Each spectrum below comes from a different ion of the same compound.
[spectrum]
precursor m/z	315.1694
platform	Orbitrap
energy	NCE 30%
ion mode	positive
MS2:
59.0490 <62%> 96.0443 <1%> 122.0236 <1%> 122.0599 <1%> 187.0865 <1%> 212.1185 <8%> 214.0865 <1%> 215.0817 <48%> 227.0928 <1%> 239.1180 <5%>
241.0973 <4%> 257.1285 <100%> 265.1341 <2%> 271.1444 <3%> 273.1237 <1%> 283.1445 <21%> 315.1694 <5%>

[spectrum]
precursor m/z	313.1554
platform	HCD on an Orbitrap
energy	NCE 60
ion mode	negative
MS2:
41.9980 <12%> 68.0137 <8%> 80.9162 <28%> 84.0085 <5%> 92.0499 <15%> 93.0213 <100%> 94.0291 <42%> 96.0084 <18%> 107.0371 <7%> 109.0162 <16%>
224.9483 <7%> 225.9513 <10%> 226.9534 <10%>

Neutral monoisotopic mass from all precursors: 314.1621 from 315.1694 as [M+H]+; 314.1627 from 313.1554 as [M-H]-.
Formula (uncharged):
C18H22N2O3
Fragmentation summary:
from the [M+H]+ precursor, 283.1445 C17H19N2O2+; 257.1285 C15H17N2O2+; 239.1180 C15H15N2O+; 215.0817 C12H11N2O2+; 59.0490 C3H7O+
Title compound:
N-(2-isopropylphenyl)-2-(2-methoxyethoxy)isonicotinamide
Please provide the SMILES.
COCCOc1cc(C(=O)Nc2ccccc2C(C)C)ccn1
